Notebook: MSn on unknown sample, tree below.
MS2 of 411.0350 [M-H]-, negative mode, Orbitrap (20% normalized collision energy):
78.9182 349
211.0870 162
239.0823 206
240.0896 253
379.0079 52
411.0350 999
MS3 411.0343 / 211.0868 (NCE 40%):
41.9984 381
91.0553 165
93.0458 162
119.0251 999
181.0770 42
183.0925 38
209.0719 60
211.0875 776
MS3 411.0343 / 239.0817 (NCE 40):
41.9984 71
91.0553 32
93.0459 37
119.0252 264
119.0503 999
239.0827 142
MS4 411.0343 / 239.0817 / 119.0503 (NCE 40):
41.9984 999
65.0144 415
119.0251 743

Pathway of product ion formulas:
C20H16BrN2O3-, minus C7H5BrO2 gives C13H11N2O-
C20H16BrN2O3-, minus C6H5BrO gives C14H11N2O2-, minus C6H4N2O gives C8H7O-
{"formula": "C20H17BrN2O3", "name": "3-[(2-bromophenoxy)methyl]-4-methoxy-N-(3-pyridinyl)benzamide", "smiles": "COc1ccc(C(=O)Nc2cccnc2)cc1COc1ccccc1Br"}
